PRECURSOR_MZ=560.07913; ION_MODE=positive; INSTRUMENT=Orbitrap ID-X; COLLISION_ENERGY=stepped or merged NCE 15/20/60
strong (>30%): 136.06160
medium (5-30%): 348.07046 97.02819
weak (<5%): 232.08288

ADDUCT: [M+H]+
FORMULA: C15H23N5O14P2
PRECURSOR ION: C15H24N5O14P2+
DIAGNOSTIC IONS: 136.06160 = protonated adenine
SMILES: Nc1ncnc2c1ncn2C1OC(COP(=O)(O)OP(=O)(O)OCC(O)C(O)C(O)C=O)C(O)C1O
NAME: Adenosine 5'-diphosphoribose
REPORTED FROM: Phaseolus vulgaris
